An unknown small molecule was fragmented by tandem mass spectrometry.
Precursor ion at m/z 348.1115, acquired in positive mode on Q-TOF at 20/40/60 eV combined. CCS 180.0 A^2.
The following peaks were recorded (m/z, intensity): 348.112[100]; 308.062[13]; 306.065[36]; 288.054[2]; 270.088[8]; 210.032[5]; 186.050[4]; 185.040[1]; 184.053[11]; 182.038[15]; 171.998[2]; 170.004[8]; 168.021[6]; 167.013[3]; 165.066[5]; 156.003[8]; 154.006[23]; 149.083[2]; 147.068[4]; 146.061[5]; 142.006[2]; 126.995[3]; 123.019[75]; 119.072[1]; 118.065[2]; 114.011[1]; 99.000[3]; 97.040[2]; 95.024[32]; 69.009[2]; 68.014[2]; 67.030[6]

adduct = [M+H]+
fragments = 306.065 C14H13ClN3O3+, 123.019 C5H3N2O2+, 95.024 C4H3N2O+
neutral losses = C3H6 (propene) to 306.065
formula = C17H18ClN3O3
smiles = c1(Cl)cccc2c1OC(C)CN2C(=O)c1ccc(=O)n(CCC)n1
